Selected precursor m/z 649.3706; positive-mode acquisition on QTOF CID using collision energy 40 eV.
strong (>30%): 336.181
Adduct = [2M+Na]+
Neutral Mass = 313.1903
Formula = C17H23N5O
Precursor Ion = C34H46N10NaO2+
